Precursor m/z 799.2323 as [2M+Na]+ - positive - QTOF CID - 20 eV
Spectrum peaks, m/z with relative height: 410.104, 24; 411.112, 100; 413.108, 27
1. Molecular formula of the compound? C17H25ClN2O4S
